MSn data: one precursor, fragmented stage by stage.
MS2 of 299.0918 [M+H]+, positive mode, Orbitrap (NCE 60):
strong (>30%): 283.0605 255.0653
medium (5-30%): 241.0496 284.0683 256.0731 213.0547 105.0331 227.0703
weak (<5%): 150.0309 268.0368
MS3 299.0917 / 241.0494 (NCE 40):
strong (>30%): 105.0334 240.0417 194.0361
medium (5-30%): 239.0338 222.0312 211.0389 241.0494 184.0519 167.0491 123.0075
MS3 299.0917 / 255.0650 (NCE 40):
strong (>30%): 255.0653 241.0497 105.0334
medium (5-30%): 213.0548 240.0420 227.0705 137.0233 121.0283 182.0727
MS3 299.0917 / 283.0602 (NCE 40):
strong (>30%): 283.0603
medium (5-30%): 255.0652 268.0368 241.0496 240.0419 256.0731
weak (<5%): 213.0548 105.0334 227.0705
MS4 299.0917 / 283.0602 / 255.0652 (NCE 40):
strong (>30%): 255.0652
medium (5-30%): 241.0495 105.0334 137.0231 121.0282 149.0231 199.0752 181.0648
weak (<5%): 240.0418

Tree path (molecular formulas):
C17H15O5+, minus C3H6O gives C14H9O4+
C17H15O5+, minus C2H4O gives C15H11O4+
C17H15O5+, minus CH4 gives C16H11O5+, minus CO gives C15H11O4+
MolecularFormula: C17H14O5. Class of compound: Phenylpropanoids and polyketides / Flavonoids. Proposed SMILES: COc1cc(O)c2c(=O)c(OC)c(-c3ccccc3)oc2c1. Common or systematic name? 5-Hydroxy-3,7-dimethoxyflavone.
